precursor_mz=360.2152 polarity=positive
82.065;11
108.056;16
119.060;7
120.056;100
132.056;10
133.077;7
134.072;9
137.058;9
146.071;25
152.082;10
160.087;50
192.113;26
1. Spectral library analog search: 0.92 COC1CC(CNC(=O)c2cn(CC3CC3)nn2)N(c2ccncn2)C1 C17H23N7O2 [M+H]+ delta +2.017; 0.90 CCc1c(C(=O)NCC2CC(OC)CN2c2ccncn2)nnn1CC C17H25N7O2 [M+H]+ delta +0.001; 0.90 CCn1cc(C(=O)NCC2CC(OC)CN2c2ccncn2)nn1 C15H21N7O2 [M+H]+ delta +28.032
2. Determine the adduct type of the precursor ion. [M+H]+
3. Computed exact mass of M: 359.2070
4. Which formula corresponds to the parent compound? C17H25N7O2
5. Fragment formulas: 192.113 C10H14N3O+; 160.087 C9H10N3+; 152.082 C7H10N3O+; 146.071 C8H8N3+; 132.056 C7H6N3+; 120.056 C6H6N3+; 108.056 C5H6N3+; 82.065 C5H8N+
6. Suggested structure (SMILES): COC1CC(CNC(=O)c2nnn(C(C)C)c2C)N(c2ccncn2)C1
7. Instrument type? Bruker timsTOF Pro 2
8. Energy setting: 60 eV
9. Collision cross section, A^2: 189.8
